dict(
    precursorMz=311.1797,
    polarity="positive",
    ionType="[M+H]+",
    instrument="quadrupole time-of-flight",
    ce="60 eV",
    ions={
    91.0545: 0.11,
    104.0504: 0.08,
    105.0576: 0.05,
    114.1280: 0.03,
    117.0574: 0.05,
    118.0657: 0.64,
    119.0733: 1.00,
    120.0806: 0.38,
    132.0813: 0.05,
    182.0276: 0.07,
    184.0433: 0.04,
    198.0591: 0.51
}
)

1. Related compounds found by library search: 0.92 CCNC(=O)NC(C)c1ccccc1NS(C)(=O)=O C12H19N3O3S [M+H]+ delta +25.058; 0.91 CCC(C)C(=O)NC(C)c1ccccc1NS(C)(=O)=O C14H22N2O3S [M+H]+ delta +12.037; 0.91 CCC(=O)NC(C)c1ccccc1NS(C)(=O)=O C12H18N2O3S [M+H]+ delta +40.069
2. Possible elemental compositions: C11H21F3N6O (-1.5 ppm), C16H26N2O2S (+3.0 ppm), C13H25ClF2N4 (-3.7 ppm), C11H27ClN6S (+5.7 ppm), C17H27O3P (+8.5 ppm); 25 CHNOPSFCl formulas within 10 ppm
3. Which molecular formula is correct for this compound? C16H26N2O2S
4. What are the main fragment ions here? 198.0591 C9H12NO2S+, 182.0276 C8H8NO2S+, 132.0813 C9H10N+, 120.0806 C8H10N+, 119.0733 C8H9N+, 118.0657 C8H8N+, 105.0576 C7H7N+, 104.0504 C7H6N+
5. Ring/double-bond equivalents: 5
6. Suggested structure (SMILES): CC(C)CCN1CCN(c2ccc(S(C)(=O)=O)cc2)CC1
7. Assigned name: 1-(4-methanesulfonylphenyl)-4-(3-methylbutyl)piperazine
